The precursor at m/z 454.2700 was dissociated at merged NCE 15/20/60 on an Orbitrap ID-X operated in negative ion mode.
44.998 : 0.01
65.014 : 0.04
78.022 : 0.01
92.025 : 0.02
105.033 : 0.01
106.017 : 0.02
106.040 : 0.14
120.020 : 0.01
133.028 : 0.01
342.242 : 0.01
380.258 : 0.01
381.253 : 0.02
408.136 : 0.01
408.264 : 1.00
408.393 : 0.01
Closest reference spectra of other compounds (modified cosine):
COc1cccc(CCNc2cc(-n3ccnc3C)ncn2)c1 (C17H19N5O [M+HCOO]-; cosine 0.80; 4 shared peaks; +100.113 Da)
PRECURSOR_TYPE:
[M+HCOO]-
Which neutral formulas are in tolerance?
C25H35N3O2 (-2.8 ppm), C18H40N3O5P (+3.0 ppm), C23H34F3N3 (+3.2 ppm); 17 CHNOPSFCl formulas within 5 ppm
What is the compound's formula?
C25H35N3O2
Substructure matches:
ketone, alcohol, nitrile, pyrazole, steroid-type tetracycle
Output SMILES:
CC1(O)CCC2C(CCC3C2CCC2(C)C(C(=O)Cn4cc(C#N)cn4)CCC32)C1
What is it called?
Zuranolone
